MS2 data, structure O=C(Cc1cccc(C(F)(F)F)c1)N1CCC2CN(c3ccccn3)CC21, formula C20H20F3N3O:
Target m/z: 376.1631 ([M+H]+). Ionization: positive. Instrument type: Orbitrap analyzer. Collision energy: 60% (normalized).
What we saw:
m/z,Rel. Int.,Annotation
67.0539,4.8,C5H7+
68.0492,3.3,C4H6N+
79.0539,6.6,C6H7+
94.0649,3.8,C6H8N+
95.0601,11.9,C5H7N2+
96.0805,100.0,C6H10N+
107.0602,36.2,C6H7N2+
119.0603,5.3,C7H7N2+
121.0758,3.2,C7H9N2+
145.0760,5.4,C9H9N2+
159.0417,49.1,C8H6F3+
171.0920,3.3,C11H11N2+
173.1076,25.3,C11H13N2+
188.1185,6.3,C11H14N3+
190.1341,13.2,C11H16N3+
264.1004,3.7,C15H13F3N+
